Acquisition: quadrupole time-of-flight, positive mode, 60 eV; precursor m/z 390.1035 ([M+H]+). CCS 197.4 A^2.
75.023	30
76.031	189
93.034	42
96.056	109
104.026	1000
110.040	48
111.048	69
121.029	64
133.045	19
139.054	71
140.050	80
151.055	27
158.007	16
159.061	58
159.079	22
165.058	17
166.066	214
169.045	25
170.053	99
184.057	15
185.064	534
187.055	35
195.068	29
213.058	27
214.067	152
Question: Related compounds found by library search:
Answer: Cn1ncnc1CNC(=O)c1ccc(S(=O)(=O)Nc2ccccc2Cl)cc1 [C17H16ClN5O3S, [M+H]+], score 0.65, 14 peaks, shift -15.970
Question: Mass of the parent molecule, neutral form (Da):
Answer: 389.0958
Question: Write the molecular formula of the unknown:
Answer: C17H16FN5O3S
Question: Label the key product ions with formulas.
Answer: 110.040 C6H5FN+, 96.056 C4H6N3+, 75.023 C6H3+
Question: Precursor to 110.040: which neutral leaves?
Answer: C11H12N4O3S
Question: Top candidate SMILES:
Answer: c1(C(=O)NCc2ncnn2C)ccc(S(=O)(=O)Nc2ccccc2F)cc1
Question: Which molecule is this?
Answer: 4-[(2-fluorophenyl)sulfamoyl]-N-[(1-methyl-1H-1,2,4-triazol-5-yl)methyl]benzamide
